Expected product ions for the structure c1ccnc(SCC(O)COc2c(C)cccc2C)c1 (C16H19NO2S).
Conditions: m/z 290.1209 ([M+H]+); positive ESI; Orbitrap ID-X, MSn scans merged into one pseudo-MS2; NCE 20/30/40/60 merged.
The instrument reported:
161.096 (rel. int. 999)
290.121 (rel. int. 944)
168.048 (rel. int. 887)
150.037 (rel. int. 737)
272.111 (rel. int. 593)
136.021 (rel. int. 585)
105.070 (rel. int. 527)
112.021 (rel. int. 463)
